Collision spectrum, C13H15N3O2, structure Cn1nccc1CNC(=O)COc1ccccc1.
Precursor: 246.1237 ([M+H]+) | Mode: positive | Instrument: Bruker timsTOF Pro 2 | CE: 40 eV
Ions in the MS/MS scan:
68.0499 2; 77.0387 3; 81.0450 4; 82.0526 5; 83.0606 17; 95.0607 100; 110.0717 54; 123.0557 24
Collision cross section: 159.5
